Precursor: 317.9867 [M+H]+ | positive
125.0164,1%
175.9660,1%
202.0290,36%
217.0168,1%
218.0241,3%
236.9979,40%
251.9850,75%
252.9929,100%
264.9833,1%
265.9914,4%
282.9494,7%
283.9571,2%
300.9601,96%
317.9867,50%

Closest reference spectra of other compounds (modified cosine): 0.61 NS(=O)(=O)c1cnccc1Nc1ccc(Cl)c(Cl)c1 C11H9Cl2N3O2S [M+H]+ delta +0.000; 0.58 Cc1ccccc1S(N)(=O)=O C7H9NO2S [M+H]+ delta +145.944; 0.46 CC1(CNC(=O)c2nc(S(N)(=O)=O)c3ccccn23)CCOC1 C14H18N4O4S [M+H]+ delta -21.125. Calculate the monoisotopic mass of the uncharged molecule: 316.9793. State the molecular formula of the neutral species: C11H9Cl2N3O2S. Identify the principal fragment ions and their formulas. 300.9601 C11H7Cl2N2O2S+, 282.9494 C11H5Cl2N2OS+, 236.9979 C11H7Cl2N2+, 202.0290 C11H7ClN2+. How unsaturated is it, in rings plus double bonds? 8. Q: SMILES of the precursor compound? NS(=O)(=O)c1cccnc1Nc1cccc(Cl)c1Cl. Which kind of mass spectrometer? Orbitrap ID-X. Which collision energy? 30% (normalized).
